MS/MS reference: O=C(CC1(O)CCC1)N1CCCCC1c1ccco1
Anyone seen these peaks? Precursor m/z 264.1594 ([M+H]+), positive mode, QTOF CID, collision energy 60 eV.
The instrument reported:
65.0390 5 C5H5+
67.0541 5 C5H7+
77.0386 100 C6H5+
79.0542 70 C6H7+
80.0492 4 C5H6N+
81.0335 70 C5H5O+
84.0809 25 C5H10N+
91.0542 57 C7H7+
92.0627 4 C7H8+
93.0580 4 C6H7N+
103.0543 9 C8H7+
105.0703 13 C8H9+
107.0497 9 C7H7O+
108.0449 3 C6H6NO+
115.0542 26 C9H7+
117.0709 4 C9H9+
Collision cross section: 158.5
